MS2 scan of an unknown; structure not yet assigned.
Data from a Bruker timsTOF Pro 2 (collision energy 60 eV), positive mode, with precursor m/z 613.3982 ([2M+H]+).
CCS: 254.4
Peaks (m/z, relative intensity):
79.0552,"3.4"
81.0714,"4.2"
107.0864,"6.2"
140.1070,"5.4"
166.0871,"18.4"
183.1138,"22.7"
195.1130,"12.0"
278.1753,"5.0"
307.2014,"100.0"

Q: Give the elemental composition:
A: C17H26N2O3
Q: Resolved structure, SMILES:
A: Cc1nc(CC(C)C)oc1C(=O)N1CCC(O)C12CCCC2
Q: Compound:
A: 1-[4-methyl-2-(2-methylpropyl)-1,3-oxazole-5-carbonyl]-1-azaspiro[4.4]nonan-4-ol
